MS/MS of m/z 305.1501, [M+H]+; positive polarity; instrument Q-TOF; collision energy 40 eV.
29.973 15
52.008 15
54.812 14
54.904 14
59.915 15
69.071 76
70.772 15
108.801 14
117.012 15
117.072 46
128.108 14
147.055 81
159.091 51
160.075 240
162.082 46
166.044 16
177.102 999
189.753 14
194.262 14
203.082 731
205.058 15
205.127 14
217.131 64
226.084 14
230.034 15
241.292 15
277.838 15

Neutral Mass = 304.1423
Formula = C16H20N2O4
Fragments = 203.082 C11H11N2O2+; 177.102 C10H13N2O+; 160.075 C10H10NO+
Groups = carboxylic acid; amide; lactam; benzene ring
Smiles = CC(C)(CC(=O)Nc1cccc(N2CCCC2=O)c1)C(=O)O
Name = 2,2-dimethyl-3-{[3-(2-oxopyrrolidin-1-yl)phenyl]carbamoyl}propanoic acid
